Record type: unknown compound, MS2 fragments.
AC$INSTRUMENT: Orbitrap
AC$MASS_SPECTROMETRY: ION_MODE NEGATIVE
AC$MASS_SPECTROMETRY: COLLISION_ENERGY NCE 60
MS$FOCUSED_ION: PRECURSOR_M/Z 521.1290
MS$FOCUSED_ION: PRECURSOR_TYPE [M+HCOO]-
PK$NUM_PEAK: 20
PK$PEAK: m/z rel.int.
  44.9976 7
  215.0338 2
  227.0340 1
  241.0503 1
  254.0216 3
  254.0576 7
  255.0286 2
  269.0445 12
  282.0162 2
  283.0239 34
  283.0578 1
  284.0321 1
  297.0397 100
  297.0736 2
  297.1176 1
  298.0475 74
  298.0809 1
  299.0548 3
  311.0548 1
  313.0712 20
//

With [M+HCOO]- as the ion type, we get M = 521.1290 - 44.9982 = 476.1308.
The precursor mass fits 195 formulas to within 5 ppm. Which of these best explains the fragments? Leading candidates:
C22H19F3N4O5 +0.1 ppm, 97%
C19H24Cl2F2N6O2 +0.4 ppm, 97%
C20H16N10O5 +0.6 ppm, 97%
C23H24O11 -2.2 ppm, 96%
Candidate C23H24O11 preferred (-2.2 ppm, RDBE 12); candidates such as C20H16N10O5 achieve the same coverage only with more heteroatom kinds.
Explained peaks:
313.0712 C17H13O6-, loss of C7H12O7
298.0475 C16H10O6-, loss of C8H15O7
297.0397 C16H9O6-, loss of C8H16O7
269.0445 C15H9O5-, loss of C9H16O8
254.0576 C15H10O4-, loss of C9H15O9
44.9976 CHO2-, loss of C23H24O11
Observed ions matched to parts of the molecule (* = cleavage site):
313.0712 *Oc1cc2oc(-c3ccc(OC)cc3)cc(=O)c2c(O)c1OC
The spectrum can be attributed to linaroside, C23H24O11, COc1ccc(-c2cc(=O)c3c(O)c(OC)c(OC4OC(CO)C(O)C(O)C4O)cc3o2)cc1.
To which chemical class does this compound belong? Flavonoids
